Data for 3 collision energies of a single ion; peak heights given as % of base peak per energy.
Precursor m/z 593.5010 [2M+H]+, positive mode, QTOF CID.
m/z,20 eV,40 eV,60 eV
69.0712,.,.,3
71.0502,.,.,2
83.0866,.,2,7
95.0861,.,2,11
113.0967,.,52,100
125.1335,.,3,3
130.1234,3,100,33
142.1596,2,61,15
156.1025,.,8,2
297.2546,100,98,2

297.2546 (C17H33N2O2+) rules the low-energy spectrum, and 113.0967 (C7H13O+) rules the high-energy one.
Formula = C17H32N2O2
Smiles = CC1CC(C)CC(CNC(=O)NCC2CCOCC2C)C1
Name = 3-[(3,5-dimethylcyclohexyl)methyl]-1-[(3-methyloxan-4-yl)methyl]urea
